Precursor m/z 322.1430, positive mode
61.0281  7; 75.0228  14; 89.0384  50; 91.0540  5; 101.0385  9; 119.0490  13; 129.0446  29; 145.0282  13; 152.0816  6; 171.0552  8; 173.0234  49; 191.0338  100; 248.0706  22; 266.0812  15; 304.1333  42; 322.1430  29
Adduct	[M+H]+
Formula	C20H19NO3
Precursor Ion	C20H20NO3+
Rdbe	12
Groups	amide; benzene ring
Smiles	CCC(C)c1ccc(NC(=O)c2cc3ccccc3c(=O)o2)cc1
Instrument	Orbitrap ID-X, MSn scans merged into one pseudo-MS2
Collision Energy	merged NCE 20/30/40/60
